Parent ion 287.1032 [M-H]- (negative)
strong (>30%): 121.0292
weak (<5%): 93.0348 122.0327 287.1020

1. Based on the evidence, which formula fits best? C15H16N2O4
2. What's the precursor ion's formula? C15H15N2O4-
3. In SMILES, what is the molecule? CCc1nc(C(=O)N2CCOc3cc(O)ccc3C2)co1
4. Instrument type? Bruker timsTOF Pro 2
5. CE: 20/40/60 eV combined
6. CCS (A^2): 172.6
